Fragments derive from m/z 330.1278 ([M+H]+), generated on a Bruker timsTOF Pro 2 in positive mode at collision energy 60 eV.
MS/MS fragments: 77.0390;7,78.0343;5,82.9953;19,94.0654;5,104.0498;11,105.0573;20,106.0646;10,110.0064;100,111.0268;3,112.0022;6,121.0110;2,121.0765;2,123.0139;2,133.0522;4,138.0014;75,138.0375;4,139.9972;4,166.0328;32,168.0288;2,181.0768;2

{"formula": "C17H19N3O2S", "fragments": "166.0328 C8H8NOS+, 138.0014 C6H4NOS+, 110.0064 C5H4NS+, 106.0646 C7H8N+, 105.0573 C7H7N+, 104.0498 C7H6N+, 78.0343 C5H4N+, 77.0390 C6H5+", "diagnostic_ions": "77.0390 = phenyl", "groups": "amide; thioether; benzene ring; pyridine", "smiles": "CCSc1ccc(C(=O)Nc2ccc(CNC(C)=O)cc2)cn1"}
